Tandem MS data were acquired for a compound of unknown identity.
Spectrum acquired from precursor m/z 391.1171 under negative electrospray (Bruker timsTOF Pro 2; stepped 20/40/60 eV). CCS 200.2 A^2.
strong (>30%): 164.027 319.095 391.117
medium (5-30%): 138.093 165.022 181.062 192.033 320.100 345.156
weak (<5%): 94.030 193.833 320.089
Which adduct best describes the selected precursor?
[M-H]-
Elemental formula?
C18H21ClN4O4
Canonical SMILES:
C1CC(N(CCC(=O)O)C(=O)c2nnn(-c3ccccc3Cl)c2C)CCO1
